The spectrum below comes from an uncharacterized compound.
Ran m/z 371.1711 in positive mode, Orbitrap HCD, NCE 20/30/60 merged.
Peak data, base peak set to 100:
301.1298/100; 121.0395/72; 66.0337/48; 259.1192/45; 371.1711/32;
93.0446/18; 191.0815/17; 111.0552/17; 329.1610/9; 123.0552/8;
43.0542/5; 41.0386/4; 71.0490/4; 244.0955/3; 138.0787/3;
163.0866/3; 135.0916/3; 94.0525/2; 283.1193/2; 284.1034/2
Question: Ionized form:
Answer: [M+H]+
Question: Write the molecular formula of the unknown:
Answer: C19H22N4O4
Question: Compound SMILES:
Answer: COc1ccc(NC(C)=O)cc1NC(=O)c1ccnc(NC(=O)C(C)C)c1
